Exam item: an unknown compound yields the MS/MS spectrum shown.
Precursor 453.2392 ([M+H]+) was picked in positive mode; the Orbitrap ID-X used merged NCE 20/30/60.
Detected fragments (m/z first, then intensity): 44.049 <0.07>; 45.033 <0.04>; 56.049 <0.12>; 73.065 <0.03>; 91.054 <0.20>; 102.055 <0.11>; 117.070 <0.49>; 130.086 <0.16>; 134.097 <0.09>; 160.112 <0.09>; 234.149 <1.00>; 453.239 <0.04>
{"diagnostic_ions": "91.054 = benzyl/tropylium", "formula": "C26H32N2O5", "rdbe": "12", "groups": "carboxylic acid, ester, amide, secondary amine, benzene ring", "smiles": "CCOC(=O)C(CCc1ccccc1)NC(C)C(=O)N(CC(=O)O)C1Cc2ccccc2C1", "name": "Delapril"}
